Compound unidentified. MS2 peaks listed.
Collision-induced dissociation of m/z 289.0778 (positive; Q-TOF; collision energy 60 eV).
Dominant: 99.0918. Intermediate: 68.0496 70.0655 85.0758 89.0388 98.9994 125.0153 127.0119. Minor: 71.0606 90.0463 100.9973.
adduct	[M+H]+
formula	C12H17ClN2O2S
smiles	Cc1c(Cl)cccc1S(=O)(=O)N1CCCNCC1
